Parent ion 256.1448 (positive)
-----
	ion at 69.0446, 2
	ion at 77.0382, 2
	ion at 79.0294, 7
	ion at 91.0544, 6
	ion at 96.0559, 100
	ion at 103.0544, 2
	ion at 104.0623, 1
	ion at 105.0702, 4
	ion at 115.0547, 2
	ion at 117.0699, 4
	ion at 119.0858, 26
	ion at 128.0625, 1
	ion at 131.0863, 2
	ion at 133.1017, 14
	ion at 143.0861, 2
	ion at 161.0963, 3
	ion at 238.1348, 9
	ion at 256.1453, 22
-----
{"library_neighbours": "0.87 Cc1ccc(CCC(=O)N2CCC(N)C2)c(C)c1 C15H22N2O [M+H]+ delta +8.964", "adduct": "[M+H]+", "neutral_mass": "255.1372", "formula": "C15H17N3O", "fragments": "238.1348 C15H16N3+, 133.1017 C10H13+, 119.0858 C9H11+, 117.0699 C9H9+, 105.0702 C8H9+, 96.0559 C4H6N3+, 91.0544 C7H7+, 79.0294 C4H3N2+", "diagnostic_ions": "91.0544 = benzyl/tropylium", "smiles": "Cc1cc(C)cc(CCC(=O)Nc2cnccn2)c1", "instrument": "Bruker timsTOF Pro 2", "collision_energy": "stepped 20/40/60 eV", "ccs": "160.3"}
